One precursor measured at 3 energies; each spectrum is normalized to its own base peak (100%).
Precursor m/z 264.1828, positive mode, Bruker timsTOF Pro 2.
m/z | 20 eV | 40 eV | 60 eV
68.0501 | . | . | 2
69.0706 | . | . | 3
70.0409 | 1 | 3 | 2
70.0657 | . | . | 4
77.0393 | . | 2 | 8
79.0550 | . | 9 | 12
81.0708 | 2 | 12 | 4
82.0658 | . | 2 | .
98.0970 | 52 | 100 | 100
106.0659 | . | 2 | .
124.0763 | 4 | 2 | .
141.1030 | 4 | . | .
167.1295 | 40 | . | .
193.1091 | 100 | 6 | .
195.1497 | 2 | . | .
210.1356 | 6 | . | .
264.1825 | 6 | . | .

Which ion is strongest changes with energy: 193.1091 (C9H13N4O+) at the low end, 98.0970 (C6H12N+) at the high end.
{"adduct": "[M+H]+", "fragments": "193.1091 C9H13N4O+, 167.1295 C8H15N4+, 98.0970 C6H12N+, 81.0708 C6H9+, 79.0550 C6H7+", "formula": "C13H21N5O", "smiles": "C=CC(C)NC(=O)N1CCC(Cn2cncn2)CC1", "name": "N-(but-3-en-2-yl)-4-[(1H-1,2,4-triazol-1-yl)methyl]piperidine-1-carboxamide"}
